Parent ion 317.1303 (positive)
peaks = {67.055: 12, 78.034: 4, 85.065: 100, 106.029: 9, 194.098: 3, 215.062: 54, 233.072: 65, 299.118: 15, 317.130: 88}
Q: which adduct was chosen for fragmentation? [M+H]+
Formula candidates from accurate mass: C10H23ClFN4O2P (-0.3 ppm), C11H25ClN2O4S (+2.1 ppm), C17H17FN2O3 (+2.2 ppm), C9H22ClFN6OS (-5.7 ppm), C17H20ClF3 (+7.8 ppm); 53 CHNOPSFCl formulas within 10 ppm
Neutral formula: C17H17FN2O3
Substructures: amide; benzene ring; pyridine; aryl fluoride
Resolved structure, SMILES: O=C(Nc1cc(F)ccc1OCC1CCCO1)c1ccccn1
Instrument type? Bruker timsTOF Pro 2
Which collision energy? 20 eV
CCS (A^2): 168.1
